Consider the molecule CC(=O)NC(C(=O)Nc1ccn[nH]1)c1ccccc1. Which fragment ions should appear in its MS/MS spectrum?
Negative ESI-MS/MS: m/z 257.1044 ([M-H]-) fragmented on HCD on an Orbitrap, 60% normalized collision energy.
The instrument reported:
(41.0031,7)|(41.9984,8)|(52.0192,6)|(82.0411,34)|(102.0351,2)|(108.0206,100)|(132.0459,2)|(148.0773,7)
